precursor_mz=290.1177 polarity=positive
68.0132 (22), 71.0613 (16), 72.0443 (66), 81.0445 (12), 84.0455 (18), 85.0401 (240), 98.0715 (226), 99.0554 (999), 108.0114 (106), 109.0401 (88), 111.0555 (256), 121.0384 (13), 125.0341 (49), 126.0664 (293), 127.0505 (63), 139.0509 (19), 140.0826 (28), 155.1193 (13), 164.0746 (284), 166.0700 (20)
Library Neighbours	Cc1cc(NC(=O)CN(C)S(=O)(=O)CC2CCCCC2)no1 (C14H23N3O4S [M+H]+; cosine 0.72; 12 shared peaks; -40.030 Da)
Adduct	[M+H]+
Neutral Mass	289.1096
Formula	C11H19N3O4S
Groups	amide, sulfonamide
Smiles	CCCCS(=O)(=O)N(C)CC(=O)Nc1cc(C)on1
Instrument	Bruker timsTOF Pro 2
Collision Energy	40 eV
Ccs	165.6
